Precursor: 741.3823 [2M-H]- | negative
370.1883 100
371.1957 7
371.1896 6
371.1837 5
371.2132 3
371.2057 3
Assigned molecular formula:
C19H25N5O3
Which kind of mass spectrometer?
Bruker timsTOF Pro 2
Collision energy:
20 eV
CCS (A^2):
282.8
